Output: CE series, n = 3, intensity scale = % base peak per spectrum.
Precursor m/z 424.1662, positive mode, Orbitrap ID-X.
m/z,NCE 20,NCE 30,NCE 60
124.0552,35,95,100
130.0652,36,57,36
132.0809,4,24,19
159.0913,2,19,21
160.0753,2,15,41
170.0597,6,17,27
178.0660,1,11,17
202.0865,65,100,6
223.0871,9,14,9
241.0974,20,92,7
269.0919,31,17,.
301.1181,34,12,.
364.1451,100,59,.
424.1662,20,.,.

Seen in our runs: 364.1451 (C21H19FN3O2+) tops the low-energy scan, 124.0552 (C7H7FN+) tops the high-energy scan.
ADDUCT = [M+H]+
FRAGMENTS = 364.1451 C21H19FN3O2+, 301.1181 C16H17N2O4+, 269.0919 C15H13N2O3+, 241.0974 C14H13N2O2+, 223.0871 C14H11N2O+, 202.0865 C12H12NO2+, 178.0660 C10H9FNO+, 170.0597 C11H8NO+
FORMULA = C23H22FN3O4
SMILES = COC(=O)C(Cc1c[nH]c2ccccc12)NC(=O)C1CC(=O)N(c2ccccc2F)C1
NAME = EiM08-09419
